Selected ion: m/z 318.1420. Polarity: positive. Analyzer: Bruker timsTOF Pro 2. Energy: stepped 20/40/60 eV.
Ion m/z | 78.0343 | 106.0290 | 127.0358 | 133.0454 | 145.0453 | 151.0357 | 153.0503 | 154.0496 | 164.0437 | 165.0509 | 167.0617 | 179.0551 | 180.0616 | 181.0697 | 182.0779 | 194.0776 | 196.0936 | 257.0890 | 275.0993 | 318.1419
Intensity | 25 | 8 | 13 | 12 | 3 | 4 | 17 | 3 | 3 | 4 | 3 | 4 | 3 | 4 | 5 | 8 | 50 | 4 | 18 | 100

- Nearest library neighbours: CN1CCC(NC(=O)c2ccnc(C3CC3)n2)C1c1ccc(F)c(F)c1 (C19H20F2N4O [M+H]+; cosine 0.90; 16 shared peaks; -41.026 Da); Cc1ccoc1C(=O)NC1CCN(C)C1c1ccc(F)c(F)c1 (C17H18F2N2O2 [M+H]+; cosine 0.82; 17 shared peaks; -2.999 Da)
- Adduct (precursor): [M+H]+
- Formula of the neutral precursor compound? C17H17F2N3O
- Which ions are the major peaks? 275.0993 C15H13F2N2O+; 196.0936 C11H12F2N+; 78.0343 C5H4N+
- So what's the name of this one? N-[2-(3,4-difluorophenyl)-1-methylpyrrolidin-3-yl]pyridine-2-carboxamide
- Which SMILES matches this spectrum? CN1CCC(NC(=O)c2ccccn2)C1c1ccc(F)c(F)c1
